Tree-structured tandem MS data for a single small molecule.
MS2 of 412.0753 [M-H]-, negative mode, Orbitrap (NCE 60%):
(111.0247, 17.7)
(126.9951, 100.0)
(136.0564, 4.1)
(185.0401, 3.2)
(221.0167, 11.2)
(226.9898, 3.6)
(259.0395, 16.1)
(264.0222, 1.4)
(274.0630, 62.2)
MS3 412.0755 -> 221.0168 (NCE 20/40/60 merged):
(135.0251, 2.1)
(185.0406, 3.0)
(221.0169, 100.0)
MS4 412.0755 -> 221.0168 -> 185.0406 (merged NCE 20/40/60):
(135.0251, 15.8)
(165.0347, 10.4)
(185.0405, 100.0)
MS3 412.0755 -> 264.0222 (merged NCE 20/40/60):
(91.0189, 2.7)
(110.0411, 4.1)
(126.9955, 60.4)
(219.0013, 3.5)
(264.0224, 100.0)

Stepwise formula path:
C22H16ClFNO4- -(C6H9FO3)-> C16H7ClNO-
Formula: C22H17ClFNO4
Class: Benzene and substituted derivatives / Benzoic acids and derivatives
Smiles: CC(NC(=O)c1cc(Cl)ccc1Oc1ccc(F)cc1)c1ccc(C(=O)O)cc1
